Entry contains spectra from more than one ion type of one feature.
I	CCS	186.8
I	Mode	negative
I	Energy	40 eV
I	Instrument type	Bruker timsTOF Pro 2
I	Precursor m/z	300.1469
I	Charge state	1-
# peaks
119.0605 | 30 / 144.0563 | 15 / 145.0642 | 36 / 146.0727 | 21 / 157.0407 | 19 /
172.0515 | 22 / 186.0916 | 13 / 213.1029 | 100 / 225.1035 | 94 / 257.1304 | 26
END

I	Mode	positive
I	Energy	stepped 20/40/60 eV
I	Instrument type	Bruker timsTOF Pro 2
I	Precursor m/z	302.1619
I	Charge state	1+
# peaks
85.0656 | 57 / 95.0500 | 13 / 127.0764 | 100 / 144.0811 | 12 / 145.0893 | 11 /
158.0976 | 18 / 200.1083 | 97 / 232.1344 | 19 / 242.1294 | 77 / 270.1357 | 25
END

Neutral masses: 301.1542 from 300.1469 as [M-H]-, 301.1546 from 302.1619 as [M+H]+.
What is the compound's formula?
C15H19N5O2
Peak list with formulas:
from the [M+H]+ precursor, 270.1357 C14H16N5O+; 232.1344 C14H18NO2+; 200.1083 C13H14NO+; 127.0764 C7H11O2+; 85.0656 C5H9O+
Write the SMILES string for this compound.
COCCC1(C(=O)Nc2ccc(Cc3nnn[nH]3)cc2)CC1
